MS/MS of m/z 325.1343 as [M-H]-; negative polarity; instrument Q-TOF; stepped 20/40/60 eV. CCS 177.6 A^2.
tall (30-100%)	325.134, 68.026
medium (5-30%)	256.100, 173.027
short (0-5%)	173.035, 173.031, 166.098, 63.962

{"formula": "C14H22N4O3S", "smiles": "O=C(CS(=O)(=O)C1CCCC1)N1CCCC(n2cncn2)C1"}
